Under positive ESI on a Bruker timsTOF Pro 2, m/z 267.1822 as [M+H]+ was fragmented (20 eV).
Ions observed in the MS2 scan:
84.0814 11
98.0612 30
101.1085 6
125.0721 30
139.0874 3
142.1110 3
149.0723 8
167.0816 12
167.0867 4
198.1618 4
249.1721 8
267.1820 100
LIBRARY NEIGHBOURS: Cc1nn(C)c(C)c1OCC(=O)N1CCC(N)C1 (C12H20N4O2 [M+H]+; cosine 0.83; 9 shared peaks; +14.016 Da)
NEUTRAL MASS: 266.1743
CANDIDATE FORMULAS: C13H22N4O2 (+2.4 ppm), C11H27N2O3P (-3.8 ppm), C12H27ClN2O2 (-4.4 ppm), C8H23ClN8 (+5.6 ppm), C12H26O6 (+7.5 ppm); 6 CHNOPSFCl formulas within 10 ppm
FORMULA: C13H22N4O2
PRECURSOR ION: C13H23N4O2+
FRAGMENTS: 167.0816 C8H11N2O2+, 125.0721 C6H9N2O+, 98.0612 C5H8NO+
SMILES: O=C(COc1c(C)nn(C)c1C)N1CCCC(N)C1
NAME: 1-(3-aminopiperidin-1-yl)-2-[(1,3,5-trimethyl-1H-pyrazol-4-yl)oxy]ethan-1-one
